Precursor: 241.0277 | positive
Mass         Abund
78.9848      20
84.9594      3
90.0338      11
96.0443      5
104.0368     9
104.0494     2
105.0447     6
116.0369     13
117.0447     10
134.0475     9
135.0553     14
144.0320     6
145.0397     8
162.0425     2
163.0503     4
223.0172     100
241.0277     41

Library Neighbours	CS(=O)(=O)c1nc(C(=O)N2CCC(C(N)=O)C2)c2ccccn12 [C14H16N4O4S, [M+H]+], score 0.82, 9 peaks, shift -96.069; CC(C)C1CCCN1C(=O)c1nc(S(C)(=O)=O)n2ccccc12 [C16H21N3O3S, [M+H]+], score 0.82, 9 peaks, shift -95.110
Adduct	[M+H]+
Neutral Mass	240.0205
Candidate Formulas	C9H8N2O4S (-0.2 ppm), C7H10F2N2OS2 (+0.7 ppm), C8H10ClFO5 (+1.4 ppm); 13 CHNOPSFCl formulas within 5 ppm
Formula	C9H8N2O4S
Fragments	223.0172 C9H7N2O3S+; 145.0397 C8H5N2O+; 144.0320 C8H4N2O+; 135.0553 C7H7N2O+; 134.0475 C7H6N2O+; 117.0447 C7H5N2+; 116.0369 C7H4N2+; 78.9848 CH3O2S+
Smiles	c1(S(C)(=O)=O)nc(C(=O)O)c2ccccn12
Instrument	Orbitrap ID-X
Collision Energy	stepped or merged NCE 15/20/30/60
